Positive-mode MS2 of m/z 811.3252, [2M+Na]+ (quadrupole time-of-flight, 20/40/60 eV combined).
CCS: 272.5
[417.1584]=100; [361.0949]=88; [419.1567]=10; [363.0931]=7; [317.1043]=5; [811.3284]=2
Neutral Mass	394.1675
Formula	C18H26N4O4S
Precursor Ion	C36H52N8NaO8S2+
Groups	ester; thioether; pyrimidine
Smiles	Cn1c(=O)c2c(SCC(=O)OC(C)(C)C)nc(C(C)(C)C)nc2n(C)c1=O
